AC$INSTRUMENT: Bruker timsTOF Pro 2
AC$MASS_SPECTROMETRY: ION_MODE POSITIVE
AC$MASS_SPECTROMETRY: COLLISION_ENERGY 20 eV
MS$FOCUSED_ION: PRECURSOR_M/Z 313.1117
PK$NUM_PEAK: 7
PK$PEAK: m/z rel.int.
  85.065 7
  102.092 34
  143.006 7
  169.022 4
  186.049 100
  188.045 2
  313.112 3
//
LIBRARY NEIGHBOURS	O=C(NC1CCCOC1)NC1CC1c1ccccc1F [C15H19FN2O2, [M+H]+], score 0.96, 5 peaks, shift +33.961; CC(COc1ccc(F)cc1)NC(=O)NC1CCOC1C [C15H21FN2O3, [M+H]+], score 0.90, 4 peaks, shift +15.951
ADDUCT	[M+H]+
NEUTRAL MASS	312.1041
FORMULA	C15H18ClFN2O2
PRECURSOR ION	C15H19ClFN2O2+
GROUPS	urea; benzene ring; aryl fluoride; aryl chloride
SMILES	O=C(NC1CCOCC1)NC1CC1c1ccc(Cl)c(F)c1
